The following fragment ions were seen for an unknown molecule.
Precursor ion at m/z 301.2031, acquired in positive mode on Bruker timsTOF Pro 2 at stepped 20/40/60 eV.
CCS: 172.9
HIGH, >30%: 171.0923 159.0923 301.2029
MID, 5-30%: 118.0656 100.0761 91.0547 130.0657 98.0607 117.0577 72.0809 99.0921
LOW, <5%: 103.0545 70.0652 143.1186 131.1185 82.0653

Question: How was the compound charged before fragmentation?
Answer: [M+H]+
Question: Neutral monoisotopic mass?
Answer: 300.1950
Question: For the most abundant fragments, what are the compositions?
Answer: 171.0923 C11H11N2+; 159.0923 C10H11N2+; 143.1186 C7H15N2O+; 100.0761 C5H10NO+; 99.0921 C5H11N2+; 98.0607 C5H8NO+; 72.0809 C4H10N+; 70.0652 C4H8N+
Question: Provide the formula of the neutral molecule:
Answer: C17H24N4O
Question: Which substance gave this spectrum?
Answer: (3S,4S)-4-(dimethylamino)-1-[(2-methyl-1-phenyl-1H-imidazol-5-yl)methyl]pyrrolidin-3-ol
Question: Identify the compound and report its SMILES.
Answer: Cc1ncc(CN2CC(O)C(N(C)C)C2)n1-c1ccccc1
